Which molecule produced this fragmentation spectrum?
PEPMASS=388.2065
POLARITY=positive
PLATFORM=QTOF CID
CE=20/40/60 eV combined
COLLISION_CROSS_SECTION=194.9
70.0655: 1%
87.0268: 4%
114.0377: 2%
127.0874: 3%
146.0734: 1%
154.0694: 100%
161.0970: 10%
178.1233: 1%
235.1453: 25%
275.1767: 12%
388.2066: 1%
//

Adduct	[M+H]+
Formula	C21H29N3O2S
Name	2-{[2-(4,5-dimethyl-1,3-thiazol-2-yl)propan-2-yl]amino}-1-[2-(4-methoxyphenyl)pyrrolidin-1-yl]ethan-1-one
Smiles	COc1ccc(C2CCCN2C(=O)CNC(C)(C)c2nc(C)c(C)s2)cc1
